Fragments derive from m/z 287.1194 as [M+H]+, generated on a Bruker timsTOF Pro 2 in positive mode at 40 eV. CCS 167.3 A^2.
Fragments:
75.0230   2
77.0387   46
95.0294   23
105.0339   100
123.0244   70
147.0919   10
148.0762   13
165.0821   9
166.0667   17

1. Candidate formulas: C16H15FN2O2 (+1.3 ppm), C9H23N2O4PS (+1.8 ppm), C8H19FN4O4S (+3.6 ppm), C11H15F5N2O (+5.8 ppm), C11H18N4O3S (+7.6 ppm); 32 CHNOPSFCl formulas within 10 ppm
2. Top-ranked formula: C16H15FN2O2
3. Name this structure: N-{2-[(4-fluorophenyl)formamido]ethyl}benzamide
4. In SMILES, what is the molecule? O=C(NCCNC(=O)c1ccc(F)cc1)c1ccccc1
